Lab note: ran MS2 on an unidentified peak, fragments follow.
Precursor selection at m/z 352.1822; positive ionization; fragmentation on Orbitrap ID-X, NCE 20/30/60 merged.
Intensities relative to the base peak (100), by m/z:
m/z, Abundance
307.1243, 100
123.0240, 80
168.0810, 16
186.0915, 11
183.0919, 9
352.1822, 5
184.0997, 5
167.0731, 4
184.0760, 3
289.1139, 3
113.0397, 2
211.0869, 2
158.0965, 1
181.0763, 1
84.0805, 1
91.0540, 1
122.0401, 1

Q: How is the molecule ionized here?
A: [M+H]+
Q: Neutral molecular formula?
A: C21H22FN3O
Q: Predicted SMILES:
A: c1(C(=O)Nc2ccc3[nH]c4c(c3c2)CC(N(C)C)CC4)ccc(F)cc1
